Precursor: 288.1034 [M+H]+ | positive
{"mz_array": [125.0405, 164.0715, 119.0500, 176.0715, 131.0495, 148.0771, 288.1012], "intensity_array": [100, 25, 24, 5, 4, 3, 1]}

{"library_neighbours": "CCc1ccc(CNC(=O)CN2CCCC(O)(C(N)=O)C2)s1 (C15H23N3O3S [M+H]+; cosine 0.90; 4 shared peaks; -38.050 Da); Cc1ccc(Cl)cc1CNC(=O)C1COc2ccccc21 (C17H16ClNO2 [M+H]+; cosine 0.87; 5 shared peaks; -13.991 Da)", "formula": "C16H14FNO3", "groups": "amide; phenol; benzene ring; aryl fluoride", "smiles": "O=C(NCc1ccc(O)c(F)c1)C1COc2ccccc21", "instrument": "Bruker timsTOF Pro 2", "collision_energy": "20 eV", "ccs": "166.0"}
